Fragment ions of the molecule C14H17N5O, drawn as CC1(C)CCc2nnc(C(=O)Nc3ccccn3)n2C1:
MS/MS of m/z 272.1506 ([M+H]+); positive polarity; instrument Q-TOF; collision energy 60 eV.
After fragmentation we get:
* 78.034	100
* 121.040	43
* 96.056	23
* 110.072	20
* 82.040	12
* 83.048	6
* 152.119	4
CCS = 162.5
